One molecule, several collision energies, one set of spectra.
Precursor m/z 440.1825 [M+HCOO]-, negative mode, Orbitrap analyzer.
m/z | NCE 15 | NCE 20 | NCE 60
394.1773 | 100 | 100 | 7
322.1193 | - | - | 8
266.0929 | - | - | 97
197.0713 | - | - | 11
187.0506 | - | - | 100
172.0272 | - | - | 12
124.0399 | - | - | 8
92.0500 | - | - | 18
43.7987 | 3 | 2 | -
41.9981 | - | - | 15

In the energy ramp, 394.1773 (C22H24N3O4-) starts as the base peak and 187.0506 (C10H7N2O2-) ends as it.
Label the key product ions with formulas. 394.1773 C22H24N3O4-; 266.0929 C15H12N3O2-; 197.0713 C12H9N2O-; 187.0506 C10H7N2O2-; 172.0272 C9H4N2O2-; 92.0500 C6H6N-; 41.9981 CNO-
Which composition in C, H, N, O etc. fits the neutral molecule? C22H25N3O4
Which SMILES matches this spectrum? CCOC1CC(NC(=O)c2cccc(NC(=O)c3cccnc3)c2)C12CCCO2
